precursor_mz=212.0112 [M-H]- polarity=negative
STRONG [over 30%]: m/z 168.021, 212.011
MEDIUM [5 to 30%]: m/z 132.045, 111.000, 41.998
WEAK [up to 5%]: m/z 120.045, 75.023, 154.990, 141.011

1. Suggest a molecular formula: C9H8ClNO3
2. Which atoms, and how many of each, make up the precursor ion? C9H7ClNO3-
3. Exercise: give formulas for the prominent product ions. 168.021 C8H7ClNO-, 132.045 C8H6NO-, 120.045 C7H6NO-, 111.000 C6H4Cl-, 41.998 CNO-
4. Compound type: Carboxylic acids and derivatives
5. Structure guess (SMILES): OC(=O)CNC(=O)c1cccc(Cl)c1
6. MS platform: Orbitrap ID-X, MSn scans merged into one pseudo-MS2
7. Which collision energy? stepped or merged NCE 20/30/40/60
